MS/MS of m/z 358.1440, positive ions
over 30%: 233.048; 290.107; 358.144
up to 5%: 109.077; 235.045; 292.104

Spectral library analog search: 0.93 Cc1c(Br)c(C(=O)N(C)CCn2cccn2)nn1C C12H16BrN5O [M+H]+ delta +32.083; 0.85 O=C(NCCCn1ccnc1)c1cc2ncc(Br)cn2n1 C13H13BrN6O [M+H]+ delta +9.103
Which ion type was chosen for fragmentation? [M+H]+
Neutral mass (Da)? 357.1356
Top-ranked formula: C18H20ClN5O
m/z 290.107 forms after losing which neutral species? C3H4N2
Annotated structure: Cc1nn(-c2ccc(C(=O)NCCCn3cccn3)cc2)c(C)c1Cl
Instrument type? Bruker timsTOF Pro 2
Which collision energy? 20 eV
Collision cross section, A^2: 195.3
